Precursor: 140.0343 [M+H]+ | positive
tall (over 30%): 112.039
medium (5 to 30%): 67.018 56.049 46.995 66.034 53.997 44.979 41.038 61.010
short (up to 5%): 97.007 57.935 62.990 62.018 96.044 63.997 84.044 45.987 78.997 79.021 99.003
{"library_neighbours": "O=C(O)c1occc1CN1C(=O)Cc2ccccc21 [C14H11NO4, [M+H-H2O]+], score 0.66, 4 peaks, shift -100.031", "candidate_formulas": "C6H5NO3 (+0.6 ppm), C4H7F2NS (+2.1 ppm)", "formula": "C6H5NO3", "instrument": "Orbitrap ID-X", "collision_energy": "60% (normalized)"}
